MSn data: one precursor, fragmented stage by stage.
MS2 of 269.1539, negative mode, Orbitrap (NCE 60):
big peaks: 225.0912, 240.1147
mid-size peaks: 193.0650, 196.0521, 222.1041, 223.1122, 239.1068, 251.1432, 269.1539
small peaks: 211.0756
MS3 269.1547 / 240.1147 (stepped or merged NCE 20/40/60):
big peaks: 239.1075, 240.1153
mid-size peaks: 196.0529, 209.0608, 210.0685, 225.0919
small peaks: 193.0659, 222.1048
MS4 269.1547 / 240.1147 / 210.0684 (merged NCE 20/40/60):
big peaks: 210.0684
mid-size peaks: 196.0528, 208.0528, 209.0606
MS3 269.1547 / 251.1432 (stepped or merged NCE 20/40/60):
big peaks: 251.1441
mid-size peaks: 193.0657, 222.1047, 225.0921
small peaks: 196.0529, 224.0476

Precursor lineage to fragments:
C18H21O2-, minus C2H5 gives C16H16O2-, minus C2H6 gives C14H10O2-
C18H21O2-, minus H2O gives C18H19O-
{"adduct": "[M-H]-", "formula": "C18H22O2", "smiles": "c1cc(O)c(-c2cc(CCC)ccc2O)cc1CCC", "name": "Tetrahydromagnolol"}
